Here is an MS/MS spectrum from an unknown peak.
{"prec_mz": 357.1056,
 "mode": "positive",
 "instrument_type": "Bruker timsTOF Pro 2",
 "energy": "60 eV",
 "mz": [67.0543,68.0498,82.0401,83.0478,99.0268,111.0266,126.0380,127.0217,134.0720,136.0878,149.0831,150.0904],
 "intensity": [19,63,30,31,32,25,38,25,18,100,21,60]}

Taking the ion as [M+H]+, the neutral mass is 357.1056 - 1.0073 = 356.0983 Da.
For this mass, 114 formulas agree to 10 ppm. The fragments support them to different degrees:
C22H16N2OS 0.0 ppm, 100%
C16H15F3N2O4 -0.2 ppm, 100%
C14H20N4O3S2 +1.8 ppm, 100%
C19H14F2N2O3 +3.0 ppm, 100%
C13H16F4N2O5 -3.4 ppm, 100%
C14H20N4O3S2 or C22H16N2OS? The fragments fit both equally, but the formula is C14H20N4O3S2 (+1.8 ppm, RDBE 7).
How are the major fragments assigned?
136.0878 C7H10N3+, loss of C7H11NO3S2
111.0266 C6H7S+, loss of C8H14N4O3S
99.0268 C5H7S+, loss of C9H14N4O3S
82.0401 C3H4N3+, loss of C11H17NO3S2
68.0498 C4H6N+, loss of C10H15N3O3S2
Give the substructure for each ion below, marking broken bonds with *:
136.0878 *Cc1nc2n(n1)CCCC2*
111.0266 *c1cc(C)c(C)s1
Matched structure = N-[2-(methoxymethyl)-5H,6H,7H,8H-[1,2,4]triazolo[1,5-a]pyridin-8-yl]-4,5-dimethylthiophene-2-sulfonamide, C14H20N4O3S2, COCc1nc2n(n1)CCCC2NS(=O)(=O)c1cc(C)c(C)s1
